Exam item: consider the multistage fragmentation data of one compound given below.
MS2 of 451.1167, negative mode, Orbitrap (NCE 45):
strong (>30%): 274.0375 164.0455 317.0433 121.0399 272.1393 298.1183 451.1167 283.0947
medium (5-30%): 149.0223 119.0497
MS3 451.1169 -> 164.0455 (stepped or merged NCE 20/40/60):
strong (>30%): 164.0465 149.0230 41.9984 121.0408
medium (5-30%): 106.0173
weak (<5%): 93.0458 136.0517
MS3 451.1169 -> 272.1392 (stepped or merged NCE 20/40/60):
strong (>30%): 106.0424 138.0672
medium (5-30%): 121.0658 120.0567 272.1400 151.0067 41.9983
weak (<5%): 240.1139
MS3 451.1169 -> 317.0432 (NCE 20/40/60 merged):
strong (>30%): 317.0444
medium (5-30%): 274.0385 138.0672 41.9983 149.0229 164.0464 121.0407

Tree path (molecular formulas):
C23H20ClN4O4- -(C16H14ClNO2)-> C7H6N3O2-
C23H20ClN4O4- -(C9H10O)-> C14H10ClN4O3-
1. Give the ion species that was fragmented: [M-H]-
2. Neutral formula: C23H21ClN4O4
3. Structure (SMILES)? COc1ccccc1CCNC(=O)c1cn(C)c2c(=O)n(-c3ccc(Cl)cc3)c(=O)[nH]c12
